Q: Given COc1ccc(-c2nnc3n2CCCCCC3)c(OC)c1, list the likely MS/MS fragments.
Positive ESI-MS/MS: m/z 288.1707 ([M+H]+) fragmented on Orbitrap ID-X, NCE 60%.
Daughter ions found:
56.0367 10
148.0866 28 C8H10N3+
150.0547 21
163.1101 18
164.0705 21
176.0704 10
178.1337 11
190.0736 11
204.0767 26 C10H10N3O2+
205.0845 100 C10H11N3O2+
217.0845 14 C11H11N3O2+
218.0925 46 C11H12N3O2+
219.1003 75 C11H13N3O2+
230.0926 16 C12H12N3O2+
230.1289 23 C13H16N3O+
232.1081 23 C12H14N3O2+
244.1082 42 C13H14N3O2+
258.1238 27 C14H16N3O2+
272.1396 9 C15H18N3O2+
288.1710 11 C16H22N3O2+
